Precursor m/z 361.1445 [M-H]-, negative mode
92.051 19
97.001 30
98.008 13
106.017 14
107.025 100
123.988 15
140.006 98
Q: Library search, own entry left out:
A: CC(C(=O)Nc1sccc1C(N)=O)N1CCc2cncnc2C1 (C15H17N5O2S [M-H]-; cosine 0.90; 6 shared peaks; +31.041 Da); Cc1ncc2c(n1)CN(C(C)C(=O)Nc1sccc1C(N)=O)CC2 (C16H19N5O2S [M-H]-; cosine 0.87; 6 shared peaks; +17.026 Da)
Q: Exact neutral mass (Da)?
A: 362.1525
Q: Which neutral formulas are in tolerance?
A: C9H25ClFN8O2P (+2.0 ppm), C16H22N6O2S (-2.0 ppm), C24H23FS (+3.7 ppm), C11H28ClN4O5P (+8.8 ppm), C18H28ClFO2S (+9.7 ppm); 87 CHNOPSFCl formulas within 10 ppm
Q: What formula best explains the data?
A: C16H22N6O2S
Q: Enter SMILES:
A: CC(C(=O)Nc1sccc1C(N)=O)N1CCC(Cn2ccnn2)CC1
Q: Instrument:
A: Bruker timsTOF Pro 2
Q: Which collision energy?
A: 60 eV
Q: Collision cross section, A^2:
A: 182.5
